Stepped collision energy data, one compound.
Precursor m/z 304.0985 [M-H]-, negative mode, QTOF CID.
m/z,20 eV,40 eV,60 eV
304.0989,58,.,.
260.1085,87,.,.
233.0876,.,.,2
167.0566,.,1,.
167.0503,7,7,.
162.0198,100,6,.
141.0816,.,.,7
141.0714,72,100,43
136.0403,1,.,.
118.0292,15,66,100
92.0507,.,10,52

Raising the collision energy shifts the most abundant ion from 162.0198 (C8H4NO3-) to 118.0292 (C7H4NO-).
{"fragments": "260.1085 C18H14NO-; 162.0198 C8H4NO3-; 141.0714 C11H9-; 118.0292 C7H4NO-; 92.0507 C6H6N-", "formula": "C19H15NO3", "smiles": "O=C(Cc1cccc2ccccc12)Nc1ccc(C(=O)O)cc1", "name": "4-[2-(naphthalen-1-yl)acetamido]benzoic acid"}
